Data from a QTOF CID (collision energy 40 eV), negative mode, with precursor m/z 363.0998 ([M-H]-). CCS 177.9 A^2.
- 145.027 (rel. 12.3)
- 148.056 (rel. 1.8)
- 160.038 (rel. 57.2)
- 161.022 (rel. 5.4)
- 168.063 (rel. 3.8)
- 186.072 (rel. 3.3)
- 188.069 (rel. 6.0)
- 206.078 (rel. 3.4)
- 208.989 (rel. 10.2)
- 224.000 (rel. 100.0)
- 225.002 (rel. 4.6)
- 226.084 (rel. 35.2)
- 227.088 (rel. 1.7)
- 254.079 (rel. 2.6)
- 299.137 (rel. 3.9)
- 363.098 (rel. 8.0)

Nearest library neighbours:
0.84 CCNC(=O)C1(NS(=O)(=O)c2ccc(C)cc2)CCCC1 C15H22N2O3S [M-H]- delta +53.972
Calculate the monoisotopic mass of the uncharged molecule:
364.1068
Candidate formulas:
C15H19F3N2O3S (+0.6 ppm), C13H21F5N2S2 (+1.2 ppm), C10H14F6N6O2 (-3.2 ppm), C13H26Cl2O7 (+4.2 ppm), C15H22ClF5S (+5.5 ppm); 126 CHNOPSFCl formulas within 10 ppm
Write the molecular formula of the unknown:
C15H19F3N2O3S
Index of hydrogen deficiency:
6
Proposed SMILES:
CCNC(=O)C1(NS(=O)(=O)c2ccc(C(F)(F)F)cc2)CCCC1
